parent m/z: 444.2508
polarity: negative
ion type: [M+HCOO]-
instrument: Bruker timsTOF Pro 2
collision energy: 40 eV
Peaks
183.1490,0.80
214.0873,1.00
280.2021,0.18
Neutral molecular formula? C23H33N3O3
Structure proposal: N1(C(=O)C2CCCN2C(=O)Cc2ccccc2)CCCC(CNC(=O)CCC)C1
